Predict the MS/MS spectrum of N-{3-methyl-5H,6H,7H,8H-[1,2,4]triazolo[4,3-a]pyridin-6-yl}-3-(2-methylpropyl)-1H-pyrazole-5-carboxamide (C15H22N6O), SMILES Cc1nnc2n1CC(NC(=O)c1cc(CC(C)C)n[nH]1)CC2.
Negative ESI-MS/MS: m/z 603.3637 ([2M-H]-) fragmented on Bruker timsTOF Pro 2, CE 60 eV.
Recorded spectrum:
{"peakList": [[123.093, 416, "C7H11N2-"], [132.057, 29, "C7H6N3-"], [134.072, 94, "C7H8N3-"], [151.098, 210, "C7H11N4-"], [166.099, 550, "C8H12N3O-"], [177.074, 40], [177.078, 81, "C8H9N4O-"], [206.129, 85, "C11H16N3O-"], [283.169, 34, "C15H19N6-"], [301.178, 999, "C15H21N6O-"]]}
